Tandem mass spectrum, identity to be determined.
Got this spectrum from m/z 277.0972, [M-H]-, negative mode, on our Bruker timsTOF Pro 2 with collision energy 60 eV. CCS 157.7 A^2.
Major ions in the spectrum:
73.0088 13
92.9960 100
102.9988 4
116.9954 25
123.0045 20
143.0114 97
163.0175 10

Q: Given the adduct [M-H]-, what is the neutral mass? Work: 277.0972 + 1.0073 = 278.1045 Da.
Q: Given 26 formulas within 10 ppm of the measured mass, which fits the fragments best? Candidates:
C12H14F4N2O +0.9 ppm, 100%
C10H19N2O5P +4.7 ppm, 94%
C15H13F3N2 +5.0 ppm, 95%
C12H17F3N2S -7.1 ppm, 95%
m/z 163.0175 cannot arise from C15H13F3N2, but from C12H14F4N2O it is readily C7H3F4-.
Fragments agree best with C12H14F4N2O, which has 5 rings plus double bonds and a +0.9 ppm error.
Main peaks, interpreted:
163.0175 C7H3F4-, loss of C5H10N2O
143.0114 C7H2F3-, loss of C5H11FN2O
123.0045 C7HF2-, loss of C5H12F2N2O
73.0088 C6H-, loss of C6H12F4N2O
Substructure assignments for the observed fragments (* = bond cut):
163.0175 *c1cc(F)cc(C(F)(F)F)c1
Structure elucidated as CC(CN)N(C)C(=O)c1cc(F)cc(C(F)(F)F)c1; its formula is C12H14F4N2O.
Stereo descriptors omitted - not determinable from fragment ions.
